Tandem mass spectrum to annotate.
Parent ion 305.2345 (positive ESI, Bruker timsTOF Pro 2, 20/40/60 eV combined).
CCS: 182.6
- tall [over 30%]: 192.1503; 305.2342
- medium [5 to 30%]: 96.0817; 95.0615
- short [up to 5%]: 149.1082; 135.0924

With [M+H]+ as the ion type, we get M = 305.2345 - 1.0073 = 304.2272.
10 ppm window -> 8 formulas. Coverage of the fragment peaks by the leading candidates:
C15H33N2O2P -2.4 ppm, 86%
C17H28N4O +3.0 ppm, 100%
C10H25FN10 +8.1 ppm, 95%
Given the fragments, C17H28N4O is the most plausible formula (+3.0 ppm; RDBE 6).
Formulas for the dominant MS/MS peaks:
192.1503 C11H18N3+, loss of C6H11NO
149.1082 C9H13N2+, loss of C8H16N2O
96.0817 C6H10N+, loss of C11H19N3O
95.0615 C5H7N2+, loss of C12H22N2O
Conclusion: N-cyclopentyl-2-[4-(1-methyl-1H-pyrazol-5-yl)piperidin-1-yl]propanamide, C17H28N4O, CC(C(=O)NC1CCCC1)N1CCC(c2ccnn2C)CC1.
